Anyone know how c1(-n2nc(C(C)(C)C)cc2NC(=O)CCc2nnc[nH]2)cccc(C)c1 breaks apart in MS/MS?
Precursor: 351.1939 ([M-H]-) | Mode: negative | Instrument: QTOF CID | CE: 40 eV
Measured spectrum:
Ion m/z:
94.0403 95.0246 106.0652 122.0355 228.1507
rel. int.:
43 5 4 72 100
ion:
[C4H4N3-] - [C7H8N-] [C5H4N3O-] [C14H18N3-]
Collision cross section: 196.9
